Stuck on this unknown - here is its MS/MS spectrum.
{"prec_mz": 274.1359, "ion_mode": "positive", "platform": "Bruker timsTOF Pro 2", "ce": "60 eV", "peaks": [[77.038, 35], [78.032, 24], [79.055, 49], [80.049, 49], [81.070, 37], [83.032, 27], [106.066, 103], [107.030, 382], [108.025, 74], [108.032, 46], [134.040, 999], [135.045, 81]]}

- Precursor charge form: [M+H-H2O]+
- Looking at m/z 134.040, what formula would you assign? C8H5FN+
- Which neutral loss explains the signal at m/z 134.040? C7H12N2O
- So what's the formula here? C15H18FN3O2
- Which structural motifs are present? amide; alcohol; tertiary amine; nitrile; benzene ring; piperidine; aryl fluoride
- Putative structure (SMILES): c1(C#N)ccc(F)cc1CN1CCCC(O)(CC(N)=O)C1
